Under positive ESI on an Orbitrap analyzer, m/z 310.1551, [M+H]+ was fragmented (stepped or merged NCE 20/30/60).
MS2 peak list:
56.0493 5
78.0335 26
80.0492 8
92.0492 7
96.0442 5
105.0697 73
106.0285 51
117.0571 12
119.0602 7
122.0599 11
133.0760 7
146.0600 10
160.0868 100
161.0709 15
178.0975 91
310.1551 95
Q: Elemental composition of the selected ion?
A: C18H20N3O2+
Q: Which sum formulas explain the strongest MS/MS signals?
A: 178.0975 C9H12N3O+; 160.0868 C9H10N3+; 106.0285 C6H4NO+; 105.0697 C8H9+; 78.0335 C5H4N+
Q: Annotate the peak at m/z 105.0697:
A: C8H9+
Q: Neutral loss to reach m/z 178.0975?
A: C9H8O
Q: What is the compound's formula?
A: C18H19N3O2
Q: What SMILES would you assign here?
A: CC1=NN(C(=O)Cc2ccc(C)cc2)C(O)(c2cccnc2)C1
Q: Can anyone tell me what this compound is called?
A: 3-methyl-1-[(4-methylphenyl)acetyl]-5-(3-pyridinyl)-4,5-dihydro-1H-pyrazol-5-ol
